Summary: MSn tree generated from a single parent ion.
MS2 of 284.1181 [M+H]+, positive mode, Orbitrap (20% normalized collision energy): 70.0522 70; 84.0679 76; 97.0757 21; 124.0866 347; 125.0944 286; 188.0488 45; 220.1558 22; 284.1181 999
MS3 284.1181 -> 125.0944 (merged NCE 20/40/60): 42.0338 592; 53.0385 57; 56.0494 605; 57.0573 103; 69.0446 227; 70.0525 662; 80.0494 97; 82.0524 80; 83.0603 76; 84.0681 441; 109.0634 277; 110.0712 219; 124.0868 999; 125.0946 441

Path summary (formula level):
C11H18N5O2S+ -(C5H7N2O2S)-> C6H11N3+
{"formula": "C11H17N5O2S", "smiles": "CCc1nn(C)cc1NS(=O)(=O)c1c(C)cnn1C"}
